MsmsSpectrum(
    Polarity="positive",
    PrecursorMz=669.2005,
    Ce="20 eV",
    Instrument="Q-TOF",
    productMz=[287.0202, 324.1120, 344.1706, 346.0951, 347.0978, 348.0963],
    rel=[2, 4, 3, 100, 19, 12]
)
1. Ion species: [2M+Na]+
2. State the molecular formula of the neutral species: C13H17N5O3S
